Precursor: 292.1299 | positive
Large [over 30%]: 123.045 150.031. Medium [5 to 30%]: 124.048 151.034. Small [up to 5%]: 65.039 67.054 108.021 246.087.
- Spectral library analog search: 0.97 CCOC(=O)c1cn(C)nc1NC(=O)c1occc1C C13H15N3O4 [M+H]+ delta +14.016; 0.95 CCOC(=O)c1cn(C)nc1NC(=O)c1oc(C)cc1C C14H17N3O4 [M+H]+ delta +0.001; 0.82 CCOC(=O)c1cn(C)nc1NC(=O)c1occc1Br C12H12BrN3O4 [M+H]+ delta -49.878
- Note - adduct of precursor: [M+H]+
- Candidate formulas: C14H17N3O4 (+2.5 ppm), C12H22FN3S2 (-4.4 ppm), C14H20ClF2NO (+8.5 ppm); 25 CHNOPSFCl formulas within 10 ppm
- What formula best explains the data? C14H17N3O4
- Assigned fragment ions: 246.087 C12H12N3O3+, 150.031 C6H4N3O2+, 123.045 C7H7O2+
- What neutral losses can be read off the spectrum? C2H6O (ethanol) to 246.087
- Please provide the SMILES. CCOC(=O)c1cn(C)nc1NC(=O)c1ccc(CC)o1
- MS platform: Bruker timsTOF Pro 2
- Which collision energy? 40 eV
- Collision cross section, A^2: 166.3
